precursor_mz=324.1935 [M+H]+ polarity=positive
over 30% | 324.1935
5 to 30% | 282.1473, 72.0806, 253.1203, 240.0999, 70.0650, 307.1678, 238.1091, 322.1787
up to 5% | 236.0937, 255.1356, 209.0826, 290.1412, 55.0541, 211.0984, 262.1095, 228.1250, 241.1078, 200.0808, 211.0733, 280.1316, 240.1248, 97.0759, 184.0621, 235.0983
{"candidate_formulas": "C14H30NO5P (+0.2 ppm), C17H21N7 (+1.2 ppm), C9H25N9O2S (+3.2 ppm); 12 CHNOPSFCl formulas within 5 ppm", "formula": "C17H21N7", "rdbe": "11", "groups": "nitrile; pyridine; pyrrolidine", "smiles": "N#Cc1c(N2CCCC2)nc(N)c2c(N)nc(N3CCCC3)cc12", "instrument": "Orbitrap ID-X", "collision_energy": "stepped or merged NCE 20/60"}
